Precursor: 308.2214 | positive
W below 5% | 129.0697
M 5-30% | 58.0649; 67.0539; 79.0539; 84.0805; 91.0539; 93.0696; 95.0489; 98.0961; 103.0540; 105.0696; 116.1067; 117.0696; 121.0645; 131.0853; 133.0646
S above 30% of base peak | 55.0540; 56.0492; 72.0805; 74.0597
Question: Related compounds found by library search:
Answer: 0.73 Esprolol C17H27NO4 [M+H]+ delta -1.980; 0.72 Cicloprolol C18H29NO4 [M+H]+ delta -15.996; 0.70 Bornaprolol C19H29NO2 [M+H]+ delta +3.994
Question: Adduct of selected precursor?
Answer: [M+H]+
Question: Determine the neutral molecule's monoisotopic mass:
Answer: 307.2147
Question: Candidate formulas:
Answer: C13H30ClN5O (+0.8 ppm), C16H31F2NS (-1.3 ppm), C18H29NO3 (-2.0 ppm), C11H26FN7O2 (+3.0 ppm), C11H29N7OS (-4.3 ppm); 6 CHNOPSFCl formulas within 5 ppm
Question: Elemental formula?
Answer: C18H29NO3
Question: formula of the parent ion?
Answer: C18H30NO3+
Question: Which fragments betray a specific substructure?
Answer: 91.0539 = benzyl/tropylium
Question: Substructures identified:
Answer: alcohol, secondary amine, benzene ring
Question: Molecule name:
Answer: Levobetaxolol
Question: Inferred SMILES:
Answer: CC(C)NCC(O)COc1ccc(CCOCC2CC2)cc1
Question: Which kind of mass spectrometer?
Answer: Orbitrap ID-X
Question: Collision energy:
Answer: 60% (normalized)
